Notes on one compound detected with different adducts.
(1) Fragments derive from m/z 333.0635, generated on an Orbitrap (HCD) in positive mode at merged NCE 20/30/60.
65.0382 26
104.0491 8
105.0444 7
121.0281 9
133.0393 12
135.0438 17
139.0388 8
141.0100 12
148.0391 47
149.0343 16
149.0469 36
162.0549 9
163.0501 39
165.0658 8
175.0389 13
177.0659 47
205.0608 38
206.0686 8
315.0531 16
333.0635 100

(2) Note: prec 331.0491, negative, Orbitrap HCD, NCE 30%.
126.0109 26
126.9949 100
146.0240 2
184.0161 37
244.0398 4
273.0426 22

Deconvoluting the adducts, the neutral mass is 332.0562 from 333.0635 as [M+H]+; 332.0564 from 331.0491 as [M-H]-.
Deduce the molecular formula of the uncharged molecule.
C16H13ClN2O4
For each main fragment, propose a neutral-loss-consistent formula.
from the [M+H]+ precursor, 205.0608 C10H9N2O3+; 177.0659 C9H9N2O2+; 163.0501 C8H7N2O2+; 148.0391 C8H6NO2+; 65.0382 C5H5+
Structure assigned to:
N-[(E)-1,3-benzodioxol-5-ylmethylideneamino]-2-(3-chlorophenoxy)acetamide
What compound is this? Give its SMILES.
O=C(COc1cccc(Cl)c1)NN=Cc1ccc2c(c1)OCO2
